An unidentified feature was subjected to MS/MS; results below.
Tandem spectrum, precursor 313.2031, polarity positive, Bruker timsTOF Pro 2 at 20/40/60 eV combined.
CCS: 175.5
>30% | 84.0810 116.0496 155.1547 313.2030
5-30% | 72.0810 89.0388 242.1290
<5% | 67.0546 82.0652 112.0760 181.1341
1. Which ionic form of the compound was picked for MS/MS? [M+H]+
2. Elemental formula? C18H24N4O
3. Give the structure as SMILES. N#Cc1cccc(CNC(=O)N2CCCC2CN2CCCC2)c1
